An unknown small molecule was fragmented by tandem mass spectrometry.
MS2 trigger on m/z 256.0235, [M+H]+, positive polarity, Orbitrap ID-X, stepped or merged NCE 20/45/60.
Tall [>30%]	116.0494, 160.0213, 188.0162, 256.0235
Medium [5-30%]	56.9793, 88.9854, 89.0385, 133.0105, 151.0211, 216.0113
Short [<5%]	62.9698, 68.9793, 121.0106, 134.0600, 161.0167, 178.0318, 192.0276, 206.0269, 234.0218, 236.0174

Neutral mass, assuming [M+H]+: 256.0235 - 1.0073 = 255.0162 Da.
10 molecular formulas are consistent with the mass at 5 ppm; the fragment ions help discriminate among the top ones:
C11H7F2NO2S -1.3 ppm, 97%
C6H8ClF2N5S +2.1 ppm, 92%
C8H5F4NO4 +3.0 ppm, 62%
C14H6FNOS +3.2 ppm, 86%
With C11H7F2NO2S, the peak at m/z 178.0318 becomes C9H8NOS+; with C6H8ClF2N5S it stays unassigned.
On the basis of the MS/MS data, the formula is C11H7F2NO2S (-1.3 ppm; 8 rings and double bonds).
Fragment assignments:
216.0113 C11H6NO2S+, loss of F2H2
192.0276 C10H7FNS+, loss of CHFO2
188.0162 C10H6NOS+, loss of CH2F2O
160.0213 C9H6NS+, loss of C2H2F2O2
Note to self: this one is O=C(O)c1sc(-c2ccccc2)nc1C(F)F, C11H7F2NO2S.
